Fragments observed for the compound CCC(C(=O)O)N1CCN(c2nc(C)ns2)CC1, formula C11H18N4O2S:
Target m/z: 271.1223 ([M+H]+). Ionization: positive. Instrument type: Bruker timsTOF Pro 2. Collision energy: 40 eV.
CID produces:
peak,mz,height
1,84.0818,40
2,100.0221,24
3,101.0173,31
4,110.0970,15
5,116.0282,14
6,125.1080,12
7,127.0330,76
8,142.0439,100
9,152.1189,37
10,168.0596,50
11,185.0865,19
12,225.1179,24
Ion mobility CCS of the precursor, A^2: 162.1
